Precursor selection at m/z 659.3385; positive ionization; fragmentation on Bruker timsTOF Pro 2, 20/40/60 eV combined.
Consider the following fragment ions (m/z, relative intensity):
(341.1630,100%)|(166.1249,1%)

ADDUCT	[2M+Na]+
NEUTRAL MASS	318.1744
FORMULA	C18H23FN2O2
RDBE	8
GROUPS	urea, benzene ring, aryl fluoride
SMILES	O=C(NC1CC1c1cccc(F)c1)NC1CCCC2OCCC12
NAME	3-[2-(3-fluorophenyl)cyclopropyl]-1-(octahydro-1-benzofuran-4-yl)urea
